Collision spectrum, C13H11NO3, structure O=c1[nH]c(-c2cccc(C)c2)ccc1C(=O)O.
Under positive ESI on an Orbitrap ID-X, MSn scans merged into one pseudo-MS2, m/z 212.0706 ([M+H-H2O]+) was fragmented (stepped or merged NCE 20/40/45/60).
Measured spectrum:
95.049 11
102.046 14
115.054 18
126.046 10
128.062 85
129.070 100
130.077 10
212.070 19 C13H10NO2+
